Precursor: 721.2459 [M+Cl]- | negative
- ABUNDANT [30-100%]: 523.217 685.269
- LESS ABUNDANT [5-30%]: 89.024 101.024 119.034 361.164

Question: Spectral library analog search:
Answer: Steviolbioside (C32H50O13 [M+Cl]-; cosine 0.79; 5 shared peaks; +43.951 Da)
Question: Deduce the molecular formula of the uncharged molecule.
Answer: C32H46O16
Question: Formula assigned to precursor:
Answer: C32H46ClO16-
Question: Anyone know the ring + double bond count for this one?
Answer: 10
Question: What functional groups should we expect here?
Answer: phenol; alcohol; methoxy; glycoside; benzene ring
Question: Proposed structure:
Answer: COc1cc(CC(COC2OC(CO)C(O)C(O)C2O)C(COC2OC(CO)C(O)C(O)C2O)Cc2ccc(O)c(OC)c2)ccc1O
Question: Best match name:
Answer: Secoisolariciresinol diglucoside
Question: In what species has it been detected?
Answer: Linum usitatissimum
Question: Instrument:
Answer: Orbitrap ID-X
Question: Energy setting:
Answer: NCE 30%
